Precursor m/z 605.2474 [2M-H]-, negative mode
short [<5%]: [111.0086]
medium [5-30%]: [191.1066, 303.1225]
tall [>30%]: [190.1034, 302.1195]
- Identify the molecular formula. C17H18FNO3
- Peak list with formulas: 302.1195 C17H17FNO3-, 190.1034 C12H13FN-
- Propose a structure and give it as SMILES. O=C(O)C1CC1C(=O)N1CC2(CCCC2)c2c(F)cccc21
- Instrument: Bruker timsTOF Pro 2
- Energy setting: 20/40/60 eV combined
- CCS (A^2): 233.2
